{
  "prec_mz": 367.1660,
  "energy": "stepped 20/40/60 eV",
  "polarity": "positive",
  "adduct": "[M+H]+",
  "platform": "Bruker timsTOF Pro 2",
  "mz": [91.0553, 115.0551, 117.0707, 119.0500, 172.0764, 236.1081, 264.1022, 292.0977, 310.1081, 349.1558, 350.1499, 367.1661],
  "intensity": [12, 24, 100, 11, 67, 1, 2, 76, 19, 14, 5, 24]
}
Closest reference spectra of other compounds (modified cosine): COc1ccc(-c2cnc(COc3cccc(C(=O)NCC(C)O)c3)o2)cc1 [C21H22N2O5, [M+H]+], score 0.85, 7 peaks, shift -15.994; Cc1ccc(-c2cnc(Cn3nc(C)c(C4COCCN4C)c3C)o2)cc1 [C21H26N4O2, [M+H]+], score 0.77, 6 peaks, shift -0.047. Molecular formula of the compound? C21H22N2O4. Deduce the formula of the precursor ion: C21H23N2O4+. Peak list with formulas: 349.1558 C21H21N2O3+; 292.0977 C18H14NO3+; 172.0764 C11H10NO+; 119.0500 C8H7O+; 91.0553 C7H7+. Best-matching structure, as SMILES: Cc1ccccc1-c1cnc(COc2cccc(C(=O)NCC(C)O)c2)o1.
